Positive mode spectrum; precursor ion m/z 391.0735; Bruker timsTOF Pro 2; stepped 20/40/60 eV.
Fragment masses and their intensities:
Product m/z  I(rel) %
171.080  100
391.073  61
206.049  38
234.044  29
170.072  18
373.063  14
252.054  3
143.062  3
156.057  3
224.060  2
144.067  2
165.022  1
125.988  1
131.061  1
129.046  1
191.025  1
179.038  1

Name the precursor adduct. [M+H]+
Give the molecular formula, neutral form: C18H16Cl2N4O2
Structure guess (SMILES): COc1ccc(NC(=O)c2nc(-n3nc(C)cc3C)ccc2Cl)cc1Cl
